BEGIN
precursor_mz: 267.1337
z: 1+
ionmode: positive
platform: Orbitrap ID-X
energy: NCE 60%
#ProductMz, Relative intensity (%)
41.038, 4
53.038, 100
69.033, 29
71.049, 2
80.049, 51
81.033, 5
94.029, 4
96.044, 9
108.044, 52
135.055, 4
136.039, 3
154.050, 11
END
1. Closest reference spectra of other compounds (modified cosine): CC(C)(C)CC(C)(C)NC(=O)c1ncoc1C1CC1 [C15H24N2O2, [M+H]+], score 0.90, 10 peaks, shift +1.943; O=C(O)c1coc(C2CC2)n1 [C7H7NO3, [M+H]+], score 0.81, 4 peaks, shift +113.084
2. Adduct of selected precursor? [M+H]+
3. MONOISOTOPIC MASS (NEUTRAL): 266.1267
4. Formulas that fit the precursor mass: C11H20F2N2OS (-0.1 ppm), C13H18N2O4 (-0.9 ppm), C13H24ClFS (-2.6 ppm), C7H19N6O3P (+3.0 ppm), C14H19FN2S (+4.2 ppm); 6 CHNOPSFCl formulas within 5 ppm
5. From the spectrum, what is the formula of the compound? C13H18N2O4
6. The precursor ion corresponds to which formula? C13H19N2O4+
7. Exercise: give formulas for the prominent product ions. 108.044 C6H6NO+, 80.049 C5H6N+, 53.038 C4H5+
8. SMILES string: COCC1CN(C(=O)c2ncoc2C2CC2)CCO1
